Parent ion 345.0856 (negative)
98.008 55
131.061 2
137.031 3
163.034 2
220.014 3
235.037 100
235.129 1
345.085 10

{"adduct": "[M-H]-", "formula": "C16H18N4OS2", "smiles": "Cc1csc(Sc2ccc(NC(=O)NCC(C)C#N)c(C)c2)n1", "instrument": "Bruker timsTOF Pro 2", "collision_energy": "stepped 20/40/60 eV", "ccs": "190.8"}
